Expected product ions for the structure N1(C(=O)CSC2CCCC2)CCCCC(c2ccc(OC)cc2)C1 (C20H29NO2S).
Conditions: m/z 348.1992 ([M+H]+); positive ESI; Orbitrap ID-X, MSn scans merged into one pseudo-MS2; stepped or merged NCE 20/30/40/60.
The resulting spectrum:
      idx ProductMz      Int.
=============================
        1  348.1983       746
        2  280.1366       446
        3  206.1538       382
        4  189.1273       150
        5  172.0790       157
        6  147.0804        82
        7  135.0804        70
        8  121.0647       999
        9  104.0163        48
       10   98.0964        75
       11   95.0490        62
       12   91.0541       127
       13   81.0698       178
       14   78.0463       316
       15   77.0384        82
       16   51.0229        52
